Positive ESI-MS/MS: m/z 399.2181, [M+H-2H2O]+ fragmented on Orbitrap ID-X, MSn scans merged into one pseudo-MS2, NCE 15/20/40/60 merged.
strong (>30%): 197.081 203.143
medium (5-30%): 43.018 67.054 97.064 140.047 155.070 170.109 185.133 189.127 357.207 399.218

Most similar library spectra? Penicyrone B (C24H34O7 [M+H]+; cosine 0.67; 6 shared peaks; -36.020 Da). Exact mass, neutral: 434.2305. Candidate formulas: C17H31F5N4O3 (+0.7 ppm), C24H34O7 (+3.5 ppm), C19H32F2N4O5 (-4.9 ppm); 54 CHNOPSFCl formulas within 5 ppm. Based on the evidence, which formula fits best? C24H34O7. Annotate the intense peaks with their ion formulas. 203.143 C14H19O+, 197.081 C10H13O4+, 155.070 C8H11O3+. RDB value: 8. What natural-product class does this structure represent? Polyketides > Linear polyketides > Open-chain polyketides. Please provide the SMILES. COc1c(C)c(C(C)(O)C(O)C(C)=CC(C)=CC2(C)OC(C)C3(C)OC23)oc(=O)c1C. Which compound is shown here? Verrucosidinol.
